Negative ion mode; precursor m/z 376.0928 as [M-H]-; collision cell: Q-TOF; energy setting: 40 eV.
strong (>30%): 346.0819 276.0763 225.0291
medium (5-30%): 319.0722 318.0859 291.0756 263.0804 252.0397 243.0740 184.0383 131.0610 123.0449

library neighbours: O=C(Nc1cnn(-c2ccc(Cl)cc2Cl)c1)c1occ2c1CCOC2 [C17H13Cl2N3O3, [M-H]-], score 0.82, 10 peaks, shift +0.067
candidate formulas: C13H25Cl2NO7 (-1.9 ppm), C18H14F3N3O3 (+3.6 ppm), C16H19N5O2S2 (+5.5 ppm), C14H21Cl2N5O3 (-5.5 ppm); 128 CHNOPSFCl formulas within 10 ppm
formula: C18H14F3N3O3
fragments: 346.0819 C17H11F3N3O2-; 276.0763 C14H9F3N3-; 252.0397 C11H5F3N3O-
neutral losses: CH2O (formaldehyde) to 346.0819
smiles: O=C(Nc1cnn(-c2cccc(C(F)(F)F)c2)c1)c1occ2c1CCOC2
